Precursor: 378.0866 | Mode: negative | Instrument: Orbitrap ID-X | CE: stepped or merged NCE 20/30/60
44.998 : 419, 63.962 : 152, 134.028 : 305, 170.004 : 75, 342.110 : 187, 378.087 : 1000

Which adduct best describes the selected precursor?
[M+Cl]-
Formula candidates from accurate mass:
C12H20F3N3O3S (-1.6 ppm), C13H24F2NO3PS (-3.1 ppm), C11H18N7O4P (+4.1 ppm); 32 CHNOPSFCl formulas within 5 ppm
Anyone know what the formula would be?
C12H20F3N3O3S
Which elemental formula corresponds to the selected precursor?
C12H20ClF3N3O3S-
Major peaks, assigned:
342.110 C12H19F3N3O3S-, 134.028 C4H8NO2S-, 63.962 O2S-
SMILES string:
C(F)(F)(F)CN1CCC(CNC(=O)N2CCS(=O)(=O)CC2)C1
